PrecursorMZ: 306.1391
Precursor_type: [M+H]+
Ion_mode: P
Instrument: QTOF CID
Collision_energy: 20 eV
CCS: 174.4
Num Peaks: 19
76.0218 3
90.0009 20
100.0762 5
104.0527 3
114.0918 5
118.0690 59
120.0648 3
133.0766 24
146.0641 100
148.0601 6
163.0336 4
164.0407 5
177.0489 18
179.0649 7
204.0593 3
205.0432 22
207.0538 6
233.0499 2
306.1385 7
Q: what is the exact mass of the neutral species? 305.1310. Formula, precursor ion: C14H20N5OS+. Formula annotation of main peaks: 146.0641 C6H12NOS+; 118.0690 C5H12NS+; 114.0918 C6H12NO+; 100.0762 C5H10NO+; 90.0009 C2H4NOS+. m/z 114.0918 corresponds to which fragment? C6H12NO+. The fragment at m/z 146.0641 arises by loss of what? C8H8N4. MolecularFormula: C14H19N5OS. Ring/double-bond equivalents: 8. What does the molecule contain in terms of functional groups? amide, thioether, benzene ring. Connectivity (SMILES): CCC(C)NC(=O)CSc1nnnn1-c1ccc(C)cc1.
